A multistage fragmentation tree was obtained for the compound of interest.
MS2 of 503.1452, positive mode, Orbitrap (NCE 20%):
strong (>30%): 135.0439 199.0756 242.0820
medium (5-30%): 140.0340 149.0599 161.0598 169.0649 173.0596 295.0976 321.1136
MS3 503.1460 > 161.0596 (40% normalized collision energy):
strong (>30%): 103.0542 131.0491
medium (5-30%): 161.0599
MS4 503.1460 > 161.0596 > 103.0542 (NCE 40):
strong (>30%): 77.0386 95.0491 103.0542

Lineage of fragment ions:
C27H23N2O8+ -(C17H14N2O6)-> C10H9O2+ -(C2H2O2)-> C8H7+
adduct	[M+H-H2O]+
formula	C27H24N2O9
smiles	O=C(Oc1ccc([N+](=O)[O-])cc1)N1CCC(C(O)(c2ccc3c(c2)OCO3)c2ccc3c(c2)OCO3)CC1
